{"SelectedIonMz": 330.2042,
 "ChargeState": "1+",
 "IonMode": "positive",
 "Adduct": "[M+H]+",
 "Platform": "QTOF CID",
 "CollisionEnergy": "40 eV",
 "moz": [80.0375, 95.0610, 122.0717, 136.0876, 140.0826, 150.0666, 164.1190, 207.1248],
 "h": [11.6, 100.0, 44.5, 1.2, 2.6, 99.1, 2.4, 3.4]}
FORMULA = C16H23N7O
NAME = 5-[3-(4-ethyl-4H-1,2,4-triazol-3-yl)piperidine-1-carbonyl]-N,N-dimethylpyrazin-2-amine
SMILES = CCn1cnnc1C1CCCN(C(=O)c2cnc(N(C)C)cn2)C1
